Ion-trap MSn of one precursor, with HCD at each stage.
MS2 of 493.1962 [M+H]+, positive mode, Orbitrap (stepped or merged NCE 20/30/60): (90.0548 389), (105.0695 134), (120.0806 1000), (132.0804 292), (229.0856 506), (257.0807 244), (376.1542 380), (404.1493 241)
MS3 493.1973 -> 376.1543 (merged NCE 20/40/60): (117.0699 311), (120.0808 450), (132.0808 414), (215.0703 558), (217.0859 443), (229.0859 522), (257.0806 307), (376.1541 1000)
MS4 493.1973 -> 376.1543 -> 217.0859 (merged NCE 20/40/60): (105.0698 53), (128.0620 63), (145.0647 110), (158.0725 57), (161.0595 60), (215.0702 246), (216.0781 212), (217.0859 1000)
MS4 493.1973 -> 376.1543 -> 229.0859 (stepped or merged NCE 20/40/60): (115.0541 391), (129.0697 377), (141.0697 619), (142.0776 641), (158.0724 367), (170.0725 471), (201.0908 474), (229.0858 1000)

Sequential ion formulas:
C27H29N2O7+ -(C4H7NO3)-> C23H22NO4+ -(C10H9NO)-> C13H13O3+
C27H29N2O7+ -(C4H7NO3)-> C23H22NO4+ -(C9H9NO)-> C14H13O3+
formula	C27H28N2O7
name	EiM07-17368
smiles	Cc1cc(OCC(=O)NC(Cc2ccccc2)C(=O)NCCC(=O)O)c2c3c(c(=O)oc2c1)CCC3
